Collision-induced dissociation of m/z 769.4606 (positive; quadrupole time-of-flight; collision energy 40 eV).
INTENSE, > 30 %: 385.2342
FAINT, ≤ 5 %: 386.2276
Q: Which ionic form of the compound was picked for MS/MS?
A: [2M+H]+
Q: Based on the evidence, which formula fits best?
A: C20H28N6O2
Q: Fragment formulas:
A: 385.2342 C20H29N6O2+
